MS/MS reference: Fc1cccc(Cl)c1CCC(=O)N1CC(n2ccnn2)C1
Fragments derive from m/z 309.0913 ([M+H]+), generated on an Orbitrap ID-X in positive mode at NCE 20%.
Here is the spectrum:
56.0494 100 C3H6N+
68.0493 14 C4H6N+
97.0759 21
125.0820 75 C5H9N4+
139.0972 50 C6H11N4+
157.0215 46 C8H7ClF+
185.0166 11 C9H7ClFO+
240.0589 8 C12H12ClFNO+
309.0915 60 C14H15ClFN4O+
